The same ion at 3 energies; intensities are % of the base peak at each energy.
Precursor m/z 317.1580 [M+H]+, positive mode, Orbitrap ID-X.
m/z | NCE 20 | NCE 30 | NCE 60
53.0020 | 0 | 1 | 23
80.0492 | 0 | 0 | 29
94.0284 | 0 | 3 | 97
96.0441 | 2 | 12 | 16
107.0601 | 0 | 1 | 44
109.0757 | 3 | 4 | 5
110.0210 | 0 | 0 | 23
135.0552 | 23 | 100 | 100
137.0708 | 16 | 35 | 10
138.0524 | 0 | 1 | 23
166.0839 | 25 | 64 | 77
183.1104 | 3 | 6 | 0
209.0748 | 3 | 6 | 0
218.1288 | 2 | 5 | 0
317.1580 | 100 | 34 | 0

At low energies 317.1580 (C14H20F3N4O+) dominates the spectrum; 135.0552 (C7H7N2O+) does so at high energies.
- Key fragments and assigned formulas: 166.0839 C7H11F3N+, 138.0524 C5H7F3N+, 137.0708 C7H9N2O+, 135.0552 C7H7N2O+, 110.0210 C3H3F3N+, 107.0601 C6H7N2+, 96.0441 C5H6NO+, 80.0492 C5H6N+
- Anyone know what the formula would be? C14H19F3N4O
- Top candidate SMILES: Cc1ncc(C(=O)NC2CCCN(CC(F)(F)F)C2)c(C)n1
